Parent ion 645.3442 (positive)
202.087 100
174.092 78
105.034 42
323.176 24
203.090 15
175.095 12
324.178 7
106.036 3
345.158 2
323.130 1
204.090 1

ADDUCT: [2M+H]+
FORMULA: C20H22N2O2
FRAGMENTS: 323.176 C20H23N2O2+, 202.087 C12H12NO2+, 174.092 C11H12NO+, 105.034 C7H5O+
SMILES: CCc1ccccc1NC(=O)C1CCCN1C(=O)c1ccccc1
NAME: 1-benzoyl-N-(2-ethylphenyl)pyrrolidine-2-carboxamide
INSTRUMENT: Bruker timsTOF Pro 2
COLLISION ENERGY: stepped 20/40/60 eV
CCS: 250.8
